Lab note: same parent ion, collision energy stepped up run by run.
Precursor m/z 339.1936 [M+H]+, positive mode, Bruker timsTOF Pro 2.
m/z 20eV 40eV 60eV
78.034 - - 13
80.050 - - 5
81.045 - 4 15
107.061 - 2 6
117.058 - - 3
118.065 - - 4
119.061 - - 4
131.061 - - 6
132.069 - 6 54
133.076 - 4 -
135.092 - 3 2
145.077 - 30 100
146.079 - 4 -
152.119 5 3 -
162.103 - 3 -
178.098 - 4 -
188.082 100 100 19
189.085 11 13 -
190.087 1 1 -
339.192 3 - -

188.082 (C10H10N3O+) dominates at low energy and 145.077 (C9H9N2+) at high energy.
FORMULA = C18H22N6O
SMILES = O=C(NCCc1cn2ccccc2n1)N1CCCCC1c1cn[nH]c1
NAME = N-(2-{imidazo[1,2-a]pyridin-2-yl}ethyl)-2-(1H-pyrazol-4-yl)piperidine-1-carboxamide
